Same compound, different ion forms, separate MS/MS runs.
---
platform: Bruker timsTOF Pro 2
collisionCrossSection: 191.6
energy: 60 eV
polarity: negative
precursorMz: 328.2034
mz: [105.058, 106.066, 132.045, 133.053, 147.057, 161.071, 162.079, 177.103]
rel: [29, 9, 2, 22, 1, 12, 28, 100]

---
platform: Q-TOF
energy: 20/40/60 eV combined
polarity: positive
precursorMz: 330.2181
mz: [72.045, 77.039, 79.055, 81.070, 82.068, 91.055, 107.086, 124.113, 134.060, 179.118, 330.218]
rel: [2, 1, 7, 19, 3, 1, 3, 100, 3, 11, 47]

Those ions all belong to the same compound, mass 329.2107 from 328.2034 as [M-H]-, 329.2108 from 330.2181 as [M+H]+.
{"formula": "C19H27N3O2", "fragments": "from the [M+H]+ precursor, 179.118 C10H15N2O+, 124.113 C8H14N+, 107.086 C8H11+, 81.070 C6H9+, 79.055 C6H7+", "smiles": "Cc1cc(NC(=O)C2CC3CCCCC3N2)ccc1C(=O)N(C)C"}
